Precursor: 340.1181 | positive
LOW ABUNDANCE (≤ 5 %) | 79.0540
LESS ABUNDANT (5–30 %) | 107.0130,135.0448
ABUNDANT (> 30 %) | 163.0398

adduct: [M+H]+
neutral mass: 339.1107
candidate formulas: C19H17NO5 (+0.4 ppm), C8H21F3N5O2PS (+0.8 ppm), C14H23F2NO2S2 (-8.9 ppm); 71 CHNOPSFCl formulas within 10 ppm
formula: C19H17NO5
smiles: O=C(OCC(=O)N1CCc2ccccc21)c1ccc2c(c1)OCCO2
instrument: Bruker timsTOF Pro 2
collision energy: 40 eV
ccs: 181.6
